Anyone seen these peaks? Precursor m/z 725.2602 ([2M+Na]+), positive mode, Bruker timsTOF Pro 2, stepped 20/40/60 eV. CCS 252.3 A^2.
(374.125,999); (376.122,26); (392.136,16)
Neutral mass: 351.1350
Write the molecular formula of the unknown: C17H22ClN3O3
